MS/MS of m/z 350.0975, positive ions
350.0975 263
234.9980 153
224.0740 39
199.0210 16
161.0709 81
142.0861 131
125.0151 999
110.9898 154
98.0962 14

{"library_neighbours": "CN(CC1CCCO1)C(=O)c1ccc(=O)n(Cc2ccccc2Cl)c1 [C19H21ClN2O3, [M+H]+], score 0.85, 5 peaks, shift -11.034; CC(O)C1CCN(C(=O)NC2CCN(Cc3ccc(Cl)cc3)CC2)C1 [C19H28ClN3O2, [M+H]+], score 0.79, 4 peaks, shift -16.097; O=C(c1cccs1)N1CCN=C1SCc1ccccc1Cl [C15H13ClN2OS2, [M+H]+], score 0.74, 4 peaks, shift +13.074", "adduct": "[M+H]+", "neutral_mass": "349.0903", "formula": "C18H20ClNO2S", "precursor_ion": "C18H21ClNO2S+", "diagnostic_ions": "125.0151 = chlorobenzyl", "smiles": "O=C(c1ccsc1)N1CCC(COCc2ccc(Cl)cc2)CC1", "instrument": "Orbitrap ID-X", "collision_energy": "NCE 20%"}
